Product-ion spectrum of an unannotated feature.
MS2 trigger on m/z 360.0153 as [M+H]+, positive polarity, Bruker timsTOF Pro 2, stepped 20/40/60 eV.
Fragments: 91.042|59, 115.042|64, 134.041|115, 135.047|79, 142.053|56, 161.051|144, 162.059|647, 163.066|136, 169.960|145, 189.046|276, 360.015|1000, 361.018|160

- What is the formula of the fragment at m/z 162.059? C9H7FN2+
- State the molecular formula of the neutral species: C16H11BrFN3O
- Canonical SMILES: O=C(Nc1ccccc1Br)c1ccc(-n2cccn2)c(F)c1
